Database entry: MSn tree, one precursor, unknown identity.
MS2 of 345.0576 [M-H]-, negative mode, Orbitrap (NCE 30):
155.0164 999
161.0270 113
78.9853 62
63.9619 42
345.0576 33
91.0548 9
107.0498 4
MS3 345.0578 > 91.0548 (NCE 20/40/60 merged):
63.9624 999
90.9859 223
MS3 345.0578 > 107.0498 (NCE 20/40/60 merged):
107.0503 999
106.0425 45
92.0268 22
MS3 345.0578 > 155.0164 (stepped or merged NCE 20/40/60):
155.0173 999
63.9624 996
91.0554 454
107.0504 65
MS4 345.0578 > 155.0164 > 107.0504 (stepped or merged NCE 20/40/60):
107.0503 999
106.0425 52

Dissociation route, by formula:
C13H17N2O5S2- -(C6H10N2O5S2)-> C7H7-
C13H17N2O5S2- -(C6H10N2O3S)-> C7H7O2S- -(OS)-> C7H7O-
{"formula": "C13H18N2O5S2", "smiles": "Cc1ccc(S(=O)(=O)NNC(=O)CC2CCS(=O)(=O)C2)cc1"}
